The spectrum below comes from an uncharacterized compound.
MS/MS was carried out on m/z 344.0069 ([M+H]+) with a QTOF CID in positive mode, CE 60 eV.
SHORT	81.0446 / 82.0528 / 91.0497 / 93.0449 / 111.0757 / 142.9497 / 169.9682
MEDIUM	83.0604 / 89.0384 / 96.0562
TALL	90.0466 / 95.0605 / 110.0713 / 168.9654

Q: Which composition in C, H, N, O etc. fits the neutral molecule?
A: C12H14BrN3O2S
Q: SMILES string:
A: Cc1cc(Br)ccc1S(=O)(=O)NCc1cnn(C)c1
Q: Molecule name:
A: 4-bromo-2-methyl-N-[(1-methyl-1H-pyrazol-4-yl)methyl]benzene-1-sulfonamide
